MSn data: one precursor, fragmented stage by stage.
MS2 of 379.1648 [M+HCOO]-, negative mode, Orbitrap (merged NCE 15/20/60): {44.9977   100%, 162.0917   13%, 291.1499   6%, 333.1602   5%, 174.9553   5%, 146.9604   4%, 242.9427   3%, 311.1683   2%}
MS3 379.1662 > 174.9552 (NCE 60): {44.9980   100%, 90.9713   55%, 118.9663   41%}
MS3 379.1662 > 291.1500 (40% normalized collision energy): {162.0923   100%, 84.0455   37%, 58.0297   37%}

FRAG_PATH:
C22H23N2O4- -(C3H4O3)-> C19H19N2O-
formula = C21H22N2O2
smiles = CC(=O)N1C=Cc2ccccc2C1CC(=O)NC(C)c1ccccc1
